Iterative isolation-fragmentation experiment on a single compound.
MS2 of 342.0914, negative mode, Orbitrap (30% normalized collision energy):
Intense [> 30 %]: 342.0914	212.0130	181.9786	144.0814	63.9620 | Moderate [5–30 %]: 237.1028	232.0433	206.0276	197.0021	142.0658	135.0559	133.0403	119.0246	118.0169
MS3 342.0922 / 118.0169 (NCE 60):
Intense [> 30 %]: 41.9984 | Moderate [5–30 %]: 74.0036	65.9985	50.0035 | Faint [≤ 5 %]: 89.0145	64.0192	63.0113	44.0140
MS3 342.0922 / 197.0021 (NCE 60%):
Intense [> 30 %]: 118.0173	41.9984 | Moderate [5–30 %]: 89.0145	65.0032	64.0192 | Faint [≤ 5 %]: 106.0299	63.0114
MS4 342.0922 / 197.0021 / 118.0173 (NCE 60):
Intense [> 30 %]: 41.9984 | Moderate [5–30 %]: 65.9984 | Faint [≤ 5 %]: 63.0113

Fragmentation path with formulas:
C17H16N3O3S-, minus C11H14NO2S gives C6H2N2O-
C17H16N3O3S-, minus C10H11N gives C7H5N2O3S-, minus CH3O2S gives C6H2N2O-
- What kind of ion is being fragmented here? [M-H]-
- Formula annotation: C17H17N3O3S
- Connectivity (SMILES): c1c(C)ccc2c1CCC2NS(=O)(=O)c1cnc2onc(C)c2c1
